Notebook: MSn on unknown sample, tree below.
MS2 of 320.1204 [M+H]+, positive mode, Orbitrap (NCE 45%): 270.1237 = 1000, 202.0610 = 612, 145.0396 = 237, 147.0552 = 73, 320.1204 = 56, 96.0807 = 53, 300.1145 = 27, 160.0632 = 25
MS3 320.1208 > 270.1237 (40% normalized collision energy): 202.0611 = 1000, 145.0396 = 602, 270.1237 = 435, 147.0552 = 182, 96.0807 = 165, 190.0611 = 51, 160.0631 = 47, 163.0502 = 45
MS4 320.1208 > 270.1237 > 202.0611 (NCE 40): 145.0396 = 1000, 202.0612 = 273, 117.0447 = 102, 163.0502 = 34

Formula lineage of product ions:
C16H16F2N3O2+ -(CF2)-> C15H16N3O2+ -(C5H8)-> C10H8N3O2+
formula: C16H15F2N3O2
smiles: n1ccc2cc(C(=O)N3CCC4(CC3)CC4(F)F)[nH]c(=O)c2c1
